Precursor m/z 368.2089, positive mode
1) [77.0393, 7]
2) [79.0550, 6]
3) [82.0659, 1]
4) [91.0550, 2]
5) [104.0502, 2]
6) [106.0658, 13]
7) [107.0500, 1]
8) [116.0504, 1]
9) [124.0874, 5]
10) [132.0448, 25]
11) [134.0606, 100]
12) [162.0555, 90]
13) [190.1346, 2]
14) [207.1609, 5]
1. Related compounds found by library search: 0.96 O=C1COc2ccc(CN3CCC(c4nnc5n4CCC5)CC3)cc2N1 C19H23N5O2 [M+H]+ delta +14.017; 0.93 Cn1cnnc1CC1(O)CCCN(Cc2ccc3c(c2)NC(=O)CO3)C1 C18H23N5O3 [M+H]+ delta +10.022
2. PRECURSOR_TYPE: [M+H]+
3. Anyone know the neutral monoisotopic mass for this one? 367.2008
4. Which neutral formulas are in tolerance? C20H25N5O2 (+2.2 ppm), C19H30ClN3O2 (-2.8 ppm), C17H29ClF3N3 (+3.8 ppm), C13H30N5O5P (+8.6 ppm); 34 CHNOPSFCl formulas within 10 ppm
5. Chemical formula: C20H25N5O2
6. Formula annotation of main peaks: 207.1609 C11H19N4+; 162.0555 C9H8NO2+; 134.0606 C8H8NO+; 132.0448 C8H6NO+; 124.0874 C6H10N3+; 106.0658 C7H8N+; 79.0550 C6H7+; 77.0393 C6H5+
7. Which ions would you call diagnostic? 91.0550 = benzyl/tropylium; 77.0393 = phenyl
8. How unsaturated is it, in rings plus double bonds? 11
9. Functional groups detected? lactam, tertiary amine, benzene ring, piperidine
10. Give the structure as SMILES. O=C1COc2ccc(CN3CCC(c4nnc5n4CCCC5)CC3)cc2N1
11. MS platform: Bruker timsTOF Pro 2
12. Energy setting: 60 eV
13. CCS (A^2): 191.1
